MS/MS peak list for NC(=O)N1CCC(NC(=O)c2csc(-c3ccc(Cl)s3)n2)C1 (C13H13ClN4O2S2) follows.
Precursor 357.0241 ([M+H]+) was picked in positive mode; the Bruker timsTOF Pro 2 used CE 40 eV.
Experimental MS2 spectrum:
INTENSE, above 30% of base peak	227.9343 [C8H3ClNOS2+]; 226.9503 [C8H4ClN2S2+]
MODERATE, 5-30%	339.9983 [C13H11ClN3O2S2+]; 199.9397 [C7H3ClNS2+]; 155.9676
FAINT, below 5%	245.9450; 191.9816 [C8H4N2S2+]
CCS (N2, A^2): 183.8
